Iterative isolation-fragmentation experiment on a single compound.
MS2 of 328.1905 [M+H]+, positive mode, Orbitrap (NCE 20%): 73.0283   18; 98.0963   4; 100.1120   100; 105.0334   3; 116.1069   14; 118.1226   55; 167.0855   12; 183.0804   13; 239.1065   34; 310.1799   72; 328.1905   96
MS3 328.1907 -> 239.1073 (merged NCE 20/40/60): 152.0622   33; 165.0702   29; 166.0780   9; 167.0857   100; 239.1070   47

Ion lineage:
C20H26NO3+ -(C4H11NO)-> C16H15O2+
formula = C20H25NO3
class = Benzene and substituted derivatives / Diphenylmethanes
smiles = CCN(CC)CCOC(=O)C(O)(c1ccccc1)c1ccccc1
name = Benactyzine
